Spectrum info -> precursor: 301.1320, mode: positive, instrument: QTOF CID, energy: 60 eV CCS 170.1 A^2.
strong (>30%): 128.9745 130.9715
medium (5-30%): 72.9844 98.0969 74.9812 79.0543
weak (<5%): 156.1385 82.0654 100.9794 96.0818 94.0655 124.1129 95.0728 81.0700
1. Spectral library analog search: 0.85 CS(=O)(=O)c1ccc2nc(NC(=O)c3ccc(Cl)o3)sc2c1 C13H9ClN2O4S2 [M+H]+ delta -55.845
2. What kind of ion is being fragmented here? [M+H]+
3. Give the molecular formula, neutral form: C14H21ClN2O3
4. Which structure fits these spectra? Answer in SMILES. C1CC(CNC(=O)c2ccc(Cl)o2)CCN1CCOC
